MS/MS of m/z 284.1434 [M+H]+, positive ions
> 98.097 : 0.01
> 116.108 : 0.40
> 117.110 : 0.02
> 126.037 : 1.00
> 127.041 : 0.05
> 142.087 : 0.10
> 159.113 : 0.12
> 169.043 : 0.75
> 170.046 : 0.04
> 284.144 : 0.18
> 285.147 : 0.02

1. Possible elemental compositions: C21H17N (+0.1 ppm), C13H21N3O2S (+2.4 ppm), C12H23ClFNO3 (+3.8 ppm); 19 CHNOPSFCl formulas within 10 ppm
2. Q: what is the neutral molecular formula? C13H21N3O2S
3. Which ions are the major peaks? 169.043 C7H9N2OS+; 159.113 C7H15N2O2+; 142.087 C7H12NO2+; 126.037 C6H8NS+; 116.108 C6H14NO+
4. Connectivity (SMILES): N(C(=O)N1CCC(CO)CC1)C(C)c1csc(C)n1
5. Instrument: Bruker timsTOF Pro 2
6. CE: 20 eV
7. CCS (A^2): 166.5
